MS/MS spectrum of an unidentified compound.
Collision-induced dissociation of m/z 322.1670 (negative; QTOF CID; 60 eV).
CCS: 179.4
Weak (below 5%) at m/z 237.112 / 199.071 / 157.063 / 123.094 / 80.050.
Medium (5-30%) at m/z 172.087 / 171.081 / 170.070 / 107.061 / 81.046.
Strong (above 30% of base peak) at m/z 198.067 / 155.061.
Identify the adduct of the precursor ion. [M-H]-. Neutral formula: C18H21N5O. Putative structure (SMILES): Cc1ccc(-c2ncc[nH]2)cc1NC(=O)c1cc(C)n(C(C)C)n1.
